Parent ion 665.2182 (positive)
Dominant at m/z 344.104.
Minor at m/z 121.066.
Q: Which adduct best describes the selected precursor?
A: [2M+Na]+
Q: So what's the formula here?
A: C15H19N3O3S
Q: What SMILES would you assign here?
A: COc1ccc(CNS(=O)(=O)c2cn3c(n2)CCCC3)cc1
Q: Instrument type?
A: Bruker timsTOF Pro 2
Q: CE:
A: stepped 20/40/60 eV
Q: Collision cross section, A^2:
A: 293.1
